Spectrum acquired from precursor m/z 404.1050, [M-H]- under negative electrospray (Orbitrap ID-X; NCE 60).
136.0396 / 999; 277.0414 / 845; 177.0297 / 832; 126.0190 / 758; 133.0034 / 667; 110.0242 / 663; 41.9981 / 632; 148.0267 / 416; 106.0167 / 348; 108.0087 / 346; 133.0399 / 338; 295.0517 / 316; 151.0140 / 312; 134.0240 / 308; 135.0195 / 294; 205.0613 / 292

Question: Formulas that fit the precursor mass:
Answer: C12H23NO14 (+1.0 ppm), C19H29Cl2NS2 (+1.1 ppm), C17H17ClFN7O2 (+1.6 ppm), C19H17F2N3O5 (-3.3 ppm), C9H20F5N5O5S (+4.3 ppm); 89 CHNOPSFCl formulas within 5 ppm
Question: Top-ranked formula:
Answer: C19H17F2N3O5
Question: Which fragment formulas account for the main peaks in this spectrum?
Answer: 177.0297 C8H5N2O3-, 136.0396 C7H6NO2-, 133.0034 C6HN2O2-
Question: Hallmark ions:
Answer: 41.9981 = cyanate
Question: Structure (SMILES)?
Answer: CC1COC2Cn3cc(C(=O)NCc4ccc(F)cc4F)c(=O)c(O)c3C(=O)N12
Question: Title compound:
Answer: Cabotegravir
